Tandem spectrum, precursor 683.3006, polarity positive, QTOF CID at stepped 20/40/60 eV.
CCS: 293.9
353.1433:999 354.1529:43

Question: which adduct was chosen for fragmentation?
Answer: [2M+Na]+
Question: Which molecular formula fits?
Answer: C19H20F2N2O
Question: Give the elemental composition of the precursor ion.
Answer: C38H40F4N4NaO2+
